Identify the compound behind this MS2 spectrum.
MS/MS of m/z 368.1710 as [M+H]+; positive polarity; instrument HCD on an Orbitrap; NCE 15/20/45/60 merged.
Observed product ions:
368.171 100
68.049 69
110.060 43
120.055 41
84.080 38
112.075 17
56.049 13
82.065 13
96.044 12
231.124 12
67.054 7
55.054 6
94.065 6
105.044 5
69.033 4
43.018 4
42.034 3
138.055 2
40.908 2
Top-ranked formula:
C19H21N5O3
SMILES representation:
Cc1noc(C)c1CC(=O)N1CCC(c2nc(-c3ccccn3)no2)CC1
